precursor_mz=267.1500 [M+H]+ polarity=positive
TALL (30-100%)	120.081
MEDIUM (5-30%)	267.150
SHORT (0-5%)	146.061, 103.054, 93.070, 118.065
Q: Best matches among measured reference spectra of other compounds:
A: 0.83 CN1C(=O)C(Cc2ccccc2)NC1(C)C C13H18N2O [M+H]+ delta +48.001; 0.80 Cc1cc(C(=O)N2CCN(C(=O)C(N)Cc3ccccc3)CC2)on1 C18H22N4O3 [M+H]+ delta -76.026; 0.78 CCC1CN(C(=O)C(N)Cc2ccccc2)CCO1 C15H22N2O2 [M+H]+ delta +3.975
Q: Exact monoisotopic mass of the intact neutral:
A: 266.1419
Q: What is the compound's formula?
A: C17H18N2O
Q: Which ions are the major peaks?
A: 120.081 C8H10N+
Q: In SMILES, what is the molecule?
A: c1cccc(CC(N)C(=O)N2Cc3ccccc3C2)c1
Q: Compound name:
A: 2-amino-1-(2,3-dihydro-1H-isoindol-2-yl)-3-phenylpropan-1-one
Q: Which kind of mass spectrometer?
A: Bruker timsTOF Pro 2
Q: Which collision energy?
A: 20 eV
